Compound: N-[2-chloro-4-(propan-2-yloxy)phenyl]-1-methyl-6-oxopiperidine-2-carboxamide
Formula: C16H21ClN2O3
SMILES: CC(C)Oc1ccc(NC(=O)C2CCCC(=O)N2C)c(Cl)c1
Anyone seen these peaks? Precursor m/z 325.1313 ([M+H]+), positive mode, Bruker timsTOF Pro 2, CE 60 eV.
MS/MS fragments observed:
- over 30%: 84.0808 112.0759
- 5 to 30%: 82.0648 109.0529
- up to 5%: 80.0498 108.0439 142.0054
Ion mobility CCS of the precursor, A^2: 185.7
